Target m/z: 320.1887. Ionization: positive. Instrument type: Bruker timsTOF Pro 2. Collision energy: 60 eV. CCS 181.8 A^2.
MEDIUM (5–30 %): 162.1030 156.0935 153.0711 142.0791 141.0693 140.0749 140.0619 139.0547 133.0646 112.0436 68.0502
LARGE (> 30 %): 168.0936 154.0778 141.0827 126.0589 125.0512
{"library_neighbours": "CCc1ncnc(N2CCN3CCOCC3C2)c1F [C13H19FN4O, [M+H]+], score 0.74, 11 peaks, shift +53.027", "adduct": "[M+H]+", "candidate_formulas": "C16H22FN5O (+1.8 ppm), C16H30FNS2 (+3.3 ppm), C14H27FN3O2P (-3.3 ppm), C19H21N5 (+5.4 ppm), C11H25N7O2S (+7.5 ppm); 17 CHNOPSFCl formulas within 10 ppm", "formula": "C16H22FN5O", "smiles": "CCc1ncnc(N2CCN(Cc3c(C)noc3C)CC2)c1F", "name": "4-{4-[(3,5-dimethyl-1,2-oxazol-4-yl)methyl]piperazin-1-yl}-6-ethyl-5-fluoropyrimidine"}
